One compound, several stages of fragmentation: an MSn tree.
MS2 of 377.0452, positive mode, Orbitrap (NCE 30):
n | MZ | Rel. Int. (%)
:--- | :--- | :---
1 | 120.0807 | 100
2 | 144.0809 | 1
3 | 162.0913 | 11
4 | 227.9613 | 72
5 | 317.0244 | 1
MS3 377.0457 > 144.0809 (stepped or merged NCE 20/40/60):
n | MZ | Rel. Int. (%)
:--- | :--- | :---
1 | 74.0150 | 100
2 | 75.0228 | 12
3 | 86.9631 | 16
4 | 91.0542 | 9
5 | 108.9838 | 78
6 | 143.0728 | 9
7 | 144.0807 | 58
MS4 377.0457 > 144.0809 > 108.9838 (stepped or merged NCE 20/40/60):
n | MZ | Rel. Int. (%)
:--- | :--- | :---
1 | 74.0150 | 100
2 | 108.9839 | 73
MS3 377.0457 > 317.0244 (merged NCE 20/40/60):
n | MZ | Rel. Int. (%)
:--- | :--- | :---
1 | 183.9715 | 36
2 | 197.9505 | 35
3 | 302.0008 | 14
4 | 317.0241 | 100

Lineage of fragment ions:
C18H15Cl2N2O3+ -(C8H5Cl2NO3)-> C10H10N+
C18H15Cl2N2O3+ -(C2H4O2)-> C16H11Cl2N2O+
Question: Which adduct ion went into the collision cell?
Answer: [M+H]+
Question: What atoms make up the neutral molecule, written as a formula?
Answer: C18H14Cl2N2O3
Question: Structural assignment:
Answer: CC(=O)N(CN1C(=O)c2cc(Cl)c(Cl)cc2C1=O)c1ccccc1C
